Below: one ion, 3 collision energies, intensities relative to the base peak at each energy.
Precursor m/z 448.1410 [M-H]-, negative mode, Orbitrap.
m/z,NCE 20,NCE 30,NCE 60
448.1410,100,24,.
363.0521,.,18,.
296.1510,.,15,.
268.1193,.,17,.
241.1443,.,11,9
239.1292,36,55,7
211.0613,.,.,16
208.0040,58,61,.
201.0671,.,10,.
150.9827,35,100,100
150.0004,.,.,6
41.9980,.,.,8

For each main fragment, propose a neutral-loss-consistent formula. 296.1510 C16H18N5O-; 268.1193 C14H14N5O-; 208.0040 C10H4F2NS-. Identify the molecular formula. C21H22F3N5OS. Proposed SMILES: O=C(c1ccc(C(F)(F)F)s1)N1CCC2(C1)Nc1cccnc1N=C2NC1CCCC1.
